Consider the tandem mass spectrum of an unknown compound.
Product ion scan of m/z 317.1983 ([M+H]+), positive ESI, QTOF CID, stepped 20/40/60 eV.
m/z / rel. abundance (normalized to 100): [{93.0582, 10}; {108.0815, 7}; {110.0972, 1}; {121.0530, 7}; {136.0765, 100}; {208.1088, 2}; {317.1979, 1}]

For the [M+H]+ case the neutral comes to 317.1983 - 1.0073 = 316.1910 Da.
Taking C17H24N4O2 from the 19 candidates at 10 ppm (+3.5 ppm error, RDBE 8).
Fragment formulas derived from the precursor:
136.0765 C8H10NO+, loss of C9H15N3O
108.0815 C7H10N+, loss of C10H15N3O2
93.0582 C6H7N+, loss of C11H18N3O2
The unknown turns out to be 2-ethyl-1-methyl-N-[(1S,3R)-3-[(5-methyl-1,3,4-oxadiazol-2-yl)methyl]cyclopentyl]-1H-pyrrole-3-carboxamide; its formula is C17H24N4O2 and its SMILES is CCc1c(C(=O)NC2CCC(Cc3nnc(C)o3)C2)ccn1C.
